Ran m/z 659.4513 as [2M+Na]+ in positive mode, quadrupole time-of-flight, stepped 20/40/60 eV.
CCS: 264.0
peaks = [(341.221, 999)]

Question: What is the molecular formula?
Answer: C19H30N2O2
Question: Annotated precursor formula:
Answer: C38H60N4NaO4+
